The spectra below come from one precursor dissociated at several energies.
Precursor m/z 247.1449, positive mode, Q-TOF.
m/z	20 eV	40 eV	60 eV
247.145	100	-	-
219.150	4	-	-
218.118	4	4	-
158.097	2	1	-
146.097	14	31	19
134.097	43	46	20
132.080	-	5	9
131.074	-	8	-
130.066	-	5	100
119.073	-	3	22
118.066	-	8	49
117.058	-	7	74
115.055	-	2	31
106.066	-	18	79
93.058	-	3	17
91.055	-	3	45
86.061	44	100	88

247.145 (C14H19N2O2+) rules the low-energy spectrum, and 130.066 (C9H8N+) rules the high-energy one.
Anyone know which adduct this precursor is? [M+H]+. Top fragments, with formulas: 146.097 C10H12N+, 134.097 C9H12N+, 130.066 C9H8N+, 119.073 C8H9N+, 118.066 C8H8N+, 117.058 C8H7N+, 115.055 C9H7+, 106.066 C7H8N+. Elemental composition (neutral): C14H18N2O2. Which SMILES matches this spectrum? CC1CN(C(=O)C2CNCCO2)c2ccccc21.
